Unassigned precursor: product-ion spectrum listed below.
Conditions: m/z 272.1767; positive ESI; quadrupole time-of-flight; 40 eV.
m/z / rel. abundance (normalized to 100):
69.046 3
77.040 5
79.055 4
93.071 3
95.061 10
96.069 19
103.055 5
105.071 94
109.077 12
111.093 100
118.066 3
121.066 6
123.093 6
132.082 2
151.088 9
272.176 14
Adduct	[M+H]+
Formula	C16H21N3O
Smiles	c1ccc(C)cc1CNC(=O)Cn1ccnc1C(C)C
